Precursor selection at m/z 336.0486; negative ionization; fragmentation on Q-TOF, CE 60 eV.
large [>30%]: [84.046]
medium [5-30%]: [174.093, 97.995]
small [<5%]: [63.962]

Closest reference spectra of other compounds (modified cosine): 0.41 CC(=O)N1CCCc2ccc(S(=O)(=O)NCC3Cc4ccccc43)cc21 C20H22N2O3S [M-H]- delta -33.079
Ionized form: [M-H]-
neutral_monoisotopic_mass: 337.0555
Candidate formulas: C14H15N3O3S2 (+1.2 ppm), C22H8FNO2 (+5.8 ppm), C12H14F3N3OS2 (+8.4 ppm); 96 CHNOPSFCl formulas within 10 ppm
Formula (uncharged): C14H15N3O3S2
Formula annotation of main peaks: 174.093 C11H12NO-, 97.995 C3H2N2S-, 84.046 C4H6NO-
Annotated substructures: amide; sulfonamide; benzene ring; thiazole
Record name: N-({4-[(1,3-thiazol-2-yl)sulfamoyl]phenyl}methyl)cyclopropanecarboxamide
Elucidated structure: O=C(NCc1ccc(S(=O)(=O)Nc2nccs2)cc1)C1CC1
